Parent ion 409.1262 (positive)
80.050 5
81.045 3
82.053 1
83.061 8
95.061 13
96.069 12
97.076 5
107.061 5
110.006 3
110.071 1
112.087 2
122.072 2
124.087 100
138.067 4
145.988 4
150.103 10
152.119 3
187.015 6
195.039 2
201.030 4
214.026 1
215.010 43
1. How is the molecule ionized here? [M+H]+
2. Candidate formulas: C12H30ClN4O3PS2 (+0.9 ppm), C17H18F2N6O2S (+2.3 ppm), C11H25FN4O7S2 (+9.9 ppm); 205 CHNOPSFCl formulas within 10 ppm
3. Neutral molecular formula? C17H18F2N6O2S
4. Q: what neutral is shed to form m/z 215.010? C9H14N4O
5. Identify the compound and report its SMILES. Cc1cc(N2CCC(NC(=O)c3cc4c(C(F)F)nn(C)c4s3)C2=O)n(C)n1
6. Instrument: Bruker timsTOF Pro 2
7. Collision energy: 60 eV
8. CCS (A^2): 202.3
